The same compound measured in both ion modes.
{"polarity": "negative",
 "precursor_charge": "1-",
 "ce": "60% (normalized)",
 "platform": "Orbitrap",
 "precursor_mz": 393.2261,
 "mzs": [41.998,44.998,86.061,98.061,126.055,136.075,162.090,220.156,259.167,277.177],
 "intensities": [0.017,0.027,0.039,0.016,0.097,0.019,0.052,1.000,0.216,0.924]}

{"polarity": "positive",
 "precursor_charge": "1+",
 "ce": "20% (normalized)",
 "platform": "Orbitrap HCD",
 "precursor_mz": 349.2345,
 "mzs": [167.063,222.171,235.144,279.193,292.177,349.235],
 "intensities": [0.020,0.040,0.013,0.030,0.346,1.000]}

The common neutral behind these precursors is 348.2279 from 393.2261 as [M+HCOO]-; 348.2272 from 349.2345 as [M+H]+.
- Which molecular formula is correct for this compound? C17H28N6O2
- Annotate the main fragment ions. from the [M+H]+ precursor, 292.177 C14H22N5O2+; 222.171 C11H20N5+
- SMILES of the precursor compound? CCCC(=O)NCC(=O)Nc1c(C)nc(N2CCN(C)CC2)nc1C
